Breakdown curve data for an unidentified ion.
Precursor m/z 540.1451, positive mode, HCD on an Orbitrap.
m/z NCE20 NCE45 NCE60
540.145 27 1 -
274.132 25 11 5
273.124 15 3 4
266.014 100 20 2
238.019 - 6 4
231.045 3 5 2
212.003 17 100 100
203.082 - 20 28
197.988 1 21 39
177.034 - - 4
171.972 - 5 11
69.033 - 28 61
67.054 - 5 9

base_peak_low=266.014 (C13H10Cl2NO+); base_peak_high=212.003 (C10H8Cl2N+)
{"adduct": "[M+H]+", "formula": "C28H27Cl2N3O4", "smiles": "Cn1cc(C(=O)O)c2ccc(N3CCC(OCc4c(-c5c(Cl)cccc5Cl)noc4C4CC4)CC3)cc21"}
